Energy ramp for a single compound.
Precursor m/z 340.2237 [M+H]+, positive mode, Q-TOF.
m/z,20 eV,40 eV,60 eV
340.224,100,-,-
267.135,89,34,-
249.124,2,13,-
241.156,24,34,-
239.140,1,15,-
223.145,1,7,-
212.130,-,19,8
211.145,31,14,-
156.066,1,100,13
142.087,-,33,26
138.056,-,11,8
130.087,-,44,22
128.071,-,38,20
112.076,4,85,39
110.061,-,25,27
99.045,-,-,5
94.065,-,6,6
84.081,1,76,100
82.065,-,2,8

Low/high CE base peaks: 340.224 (C17H30N3O4+) / 84.081 (C5H10N+).
Question: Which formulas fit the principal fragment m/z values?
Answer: 267.135 C13H19N2O4+, 249.124 C13H17N2O3+, 241.156 C12H21N2O3+, 239.140 C12H19N2O3+, 212.130 C11H18NO3+, 211.145 C11H19N2O2+, 156.066 C7H10NO3+, 142.087 C7H12NO2+
Question: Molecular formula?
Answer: C17H29N3O4
Question: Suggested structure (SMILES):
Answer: CC(C)CNC(=O)N1CCCC(C(=O)N2CCC(C(=O)O)CC2)C1
